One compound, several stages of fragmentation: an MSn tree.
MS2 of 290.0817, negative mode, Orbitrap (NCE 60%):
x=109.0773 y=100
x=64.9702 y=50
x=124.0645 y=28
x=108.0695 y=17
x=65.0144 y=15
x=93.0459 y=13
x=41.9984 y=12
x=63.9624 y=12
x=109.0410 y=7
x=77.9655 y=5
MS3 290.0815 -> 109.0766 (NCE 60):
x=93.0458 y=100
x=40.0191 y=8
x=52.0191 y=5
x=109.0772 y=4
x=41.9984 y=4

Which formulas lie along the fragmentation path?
C10H16N3O5S- -(C4H7NO5S)-> C6H9N2-
Adduct	[M-H]-
Formula	C10H17N3O5S
Smiles	S(=O)(=O)(NC(COC)C(=O)O)c1cnc(C(C)C)[nH]1
